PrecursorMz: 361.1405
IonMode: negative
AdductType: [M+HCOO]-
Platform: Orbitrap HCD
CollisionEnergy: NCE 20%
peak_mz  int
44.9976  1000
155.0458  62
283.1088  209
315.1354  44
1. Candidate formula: C17H20N2O4
2. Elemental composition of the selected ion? C18H21N2O6-
3. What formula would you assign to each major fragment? 315.1354 C17H19N2O4-; 283.1088 C16H15N2O3-; 155.0458 C6H7N2O3-
4. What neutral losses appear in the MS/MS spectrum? CH2O2 (formic acid from the adduct) to 315.1354
5. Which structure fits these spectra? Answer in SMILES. C1c2ccccc2CC1(CNC(=O)CN1C(=O)CCC1=O)OC
